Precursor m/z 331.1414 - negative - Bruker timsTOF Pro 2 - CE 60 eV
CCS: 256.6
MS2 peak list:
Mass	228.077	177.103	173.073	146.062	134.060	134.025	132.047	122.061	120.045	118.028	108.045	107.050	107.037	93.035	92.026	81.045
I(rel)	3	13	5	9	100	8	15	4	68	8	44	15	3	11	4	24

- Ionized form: [M+HCOO]-
- Composition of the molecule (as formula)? C15H18N4O2
- Structure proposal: Cn1cc(C(=O)N2CCN(c3cccc(O)c3)CC2)cn1
- What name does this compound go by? 3-[4-(1-methyl-1H-pyrazole-4-carbonyl)piperazin-1-yl]phenol
